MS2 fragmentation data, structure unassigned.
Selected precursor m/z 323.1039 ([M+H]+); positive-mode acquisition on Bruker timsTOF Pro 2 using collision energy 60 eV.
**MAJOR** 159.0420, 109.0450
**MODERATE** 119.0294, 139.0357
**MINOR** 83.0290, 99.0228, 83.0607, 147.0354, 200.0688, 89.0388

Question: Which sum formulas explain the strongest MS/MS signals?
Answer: 159.0420 C8H6F3+, 139.0357 C8H5F2+, 119.0294 C8H4F+, 109.0450 C7H6F+
Question: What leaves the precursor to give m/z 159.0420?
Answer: C5H12N2O2S
Question: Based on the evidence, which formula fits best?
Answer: C13H17F3N2O2S
Question: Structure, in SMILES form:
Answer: CS(=O)(=O)NC1CCN(Cc2ccc(C(F)(F)F)cc2)C1
